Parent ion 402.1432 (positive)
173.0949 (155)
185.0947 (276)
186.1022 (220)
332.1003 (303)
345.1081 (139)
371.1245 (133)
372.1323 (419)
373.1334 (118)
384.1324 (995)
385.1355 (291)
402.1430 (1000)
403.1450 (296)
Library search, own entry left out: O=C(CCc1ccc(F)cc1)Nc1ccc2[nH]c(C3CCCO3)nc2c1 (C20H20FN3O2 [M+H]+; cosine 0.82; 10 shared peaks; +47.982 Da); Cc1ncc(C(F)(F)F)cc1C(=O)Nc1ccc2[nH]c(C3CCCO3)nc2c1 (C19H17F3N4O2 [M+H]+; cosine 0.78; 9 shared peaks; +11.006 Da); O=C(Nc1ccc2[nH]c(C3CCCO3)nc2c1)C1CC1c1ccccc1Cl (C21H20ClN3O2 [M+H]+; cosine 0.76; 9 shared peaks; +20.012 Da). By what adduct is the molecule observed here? [M+H]+. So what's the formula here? C21H18F3N3O2. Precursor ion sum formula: C21H19F3N3O2+. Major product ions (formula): 384.1324 C21H17F3N3O+; 372.1323 C20H17F3N3O+; 371.1245 C20H16F3N3O+; 332.1003 C17H13F3N3O+; 186.1022 C11H12N3+. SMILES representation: O=C(Nc1ccc2[nH]c(C3CCCO3)nc2c1)C1CC1c1cc(F)c(F)c(F)c1. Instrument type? Bruker timsTOF Pro 2. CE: 40 eV. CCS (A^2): 208.2.
